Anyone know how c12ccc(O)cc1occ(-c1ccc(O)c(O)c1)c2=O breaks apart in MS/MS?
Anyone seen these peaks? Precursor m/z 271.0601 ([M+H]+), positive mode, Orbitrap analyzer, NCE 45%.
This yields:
pic 137.0232 / 70; pic 141.0697 / 11; pic 161.0232 / 8; pic 169.0646 / 17; pic 181.0646 / 9; pic 187.0751 / 9; pic 197.0595 / 33; pic 201.0544 / 9; pic 215.0702 / 57; pic 225.0546 / 71;
pic 253.0494 / 33; pic 271.0599 / 100
